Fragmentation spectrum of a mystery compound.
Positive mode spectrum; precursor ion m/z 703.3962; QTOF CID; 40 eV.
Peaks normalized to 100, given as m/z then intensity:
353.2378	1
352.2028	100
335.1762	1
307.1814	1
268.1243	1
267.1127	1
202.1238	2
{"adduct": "[2M+H]+", "formula": "C21H25N3O2", "smiles": "NC(=O)C(NC(=O)c1ccc(CN2CCCCC2)cc1)c1ccccc1", "name": "2-phenyl-2-({4-[(piperidin-1-yl)methyl]phenyl}formamido)acetamide"}
